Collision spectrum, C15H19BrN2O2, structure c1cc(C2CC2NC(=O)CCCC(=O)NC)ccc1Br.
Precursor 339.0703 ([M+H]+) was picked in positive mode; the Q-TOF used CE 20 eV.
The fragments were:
(128.0708 1000)
(308.0281 292)
(100.0756 236)
(116.0622 77)
(194.9809 63)
(339.0702 43)
(280.0323 21)
CCS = 181.3
